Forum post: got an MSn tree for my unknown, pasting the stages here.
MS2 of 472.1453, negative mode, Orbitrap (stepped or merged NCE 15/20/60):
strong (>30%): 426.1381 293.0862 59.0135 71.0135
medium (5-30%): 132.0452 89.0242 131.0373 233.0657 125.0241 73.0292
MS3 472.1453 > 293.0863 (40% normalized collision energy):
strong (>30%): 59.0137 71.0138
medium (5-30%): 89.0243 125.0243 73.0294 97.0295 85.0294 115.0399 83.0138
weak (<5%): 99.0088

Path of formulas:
C20H26NO12- -(C9H9NO3)-> C11H17O9-
adduct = [M+HCOO]-
formula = C19H25NO10
smiles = OCC1(O)COC(OCC2OC(Oc3c[nH]c4ccccc34)C(O)C(O)C2O)C1O
